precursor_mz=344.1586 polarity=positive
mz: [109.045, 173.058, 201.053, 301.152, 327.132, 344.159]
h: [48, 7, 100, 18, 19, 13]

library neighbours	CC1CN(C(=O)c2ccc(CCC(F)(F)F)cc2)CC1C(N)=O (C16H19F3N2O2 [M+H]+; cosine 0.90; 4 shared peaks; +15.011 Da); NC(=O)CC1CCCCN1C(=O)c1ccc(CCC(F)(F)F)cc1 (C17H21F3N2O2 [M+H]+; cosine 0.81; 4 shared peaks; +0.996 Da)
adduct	[M+H]+
candidate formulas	C16H20F3N3O2 (+1.6 ppm), C13H21F4N3O3 (-1.7 ppm), C19H19F2N3O (+5.0 ppm), C15H22FN3O5 (-8.8 ppm); 51 CHNOPSFCl formulas within 10 ppm
formula	C16H20F3N3O2
precursor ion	C16H21F3N3O2+
fragments	327.132 C16H18F3N2O2+; 301.152 C15H20F3N2O+; 201.053 C10H8F3O+; 173.058 C9H8F3+
neutral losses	H3N (ammonia) to 327.132; CHNO (isocyanic acid) to 301.152
smiles	C(F)(F)(F)CCc1ccc(C(=O)N2CCCN(C(N)=O)CC2)cc1
instrument	Bruker timsTOF Pro 2
collision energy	stepped 20/40/60 eV
ccs	177.8
